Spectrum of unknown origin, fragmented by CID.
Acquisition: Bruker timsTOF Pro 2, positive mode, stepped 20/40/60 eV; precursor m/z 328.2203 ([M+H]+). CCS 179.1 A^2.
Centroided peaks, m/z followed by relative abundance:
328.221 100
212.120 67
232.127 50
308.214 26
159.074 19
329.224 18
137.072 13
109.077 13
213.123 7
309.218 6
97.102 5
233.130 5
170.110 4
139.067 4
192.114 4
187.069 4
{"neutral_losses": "FH (hydrogen fluoride) to 308.214", "formula": "C17H27F2N3O", "smiles": "CCN(C(=O)Cc1c(C)nn(C(F)F)c1C)C1CCCCC1C"}
